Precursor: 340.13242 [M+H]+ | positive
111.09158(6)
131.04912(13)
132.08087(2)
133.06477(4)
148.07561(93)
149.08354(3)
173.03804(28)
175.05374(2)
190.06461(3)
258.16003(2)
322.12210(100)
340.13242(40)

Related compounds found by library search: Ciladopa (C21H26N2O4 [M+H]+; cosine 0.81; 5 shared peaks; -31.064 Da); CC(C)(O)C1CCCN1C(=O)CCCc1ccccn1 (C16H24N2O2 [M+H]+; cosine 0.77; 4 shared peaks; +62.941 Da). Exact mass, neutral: 339.1253. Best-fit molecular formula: C15H21N3O4S. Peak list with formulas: 322.12210 C15H20N3O3S+, 173.03804 C6H9N2O2S+, 148.07561 C9H10NO+. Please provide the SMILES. C1CCC(O)(CNS(=O)(=O)c2c(C)nn(C)c2C)c2ccoc21. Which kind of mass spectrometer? Orbitrap ID-X. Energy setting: NCE 15.
